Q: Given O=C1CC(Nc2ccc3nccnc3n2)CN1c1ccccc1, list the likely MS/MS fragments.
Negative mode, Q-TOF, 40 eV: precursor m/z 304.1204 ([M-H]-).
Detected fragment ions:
```text
185.083 = 11% = C10H9N4-
145.053 = 100% = C7H5N4-
144.057 = 41% = C8H6N3-
118.041 = 17%
92.051 = 16% = C6H6N-
```
